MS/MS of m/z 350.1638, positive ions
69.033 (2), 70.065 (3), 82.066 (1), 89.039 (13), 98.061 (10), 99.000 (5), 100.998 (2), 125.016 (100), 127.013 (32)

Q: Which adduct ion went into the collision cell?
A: [M+H]+
Q: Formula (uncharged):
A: C18H24ClN3O2
Q: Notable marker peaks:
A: 125.016 = chlorobenzyl; 70.065 = pyrrolinium (proline/pyrrolidine immonium)
Q: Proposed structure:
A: O=C1CCCN1CC(=O)NC1CCN(Cc2ccc(Cl)cc2)CC1
Q: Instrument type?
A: Bruker timsTOF Pro 2
Q: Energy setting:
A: 60 eV
Q: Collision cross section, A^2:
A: 183.2
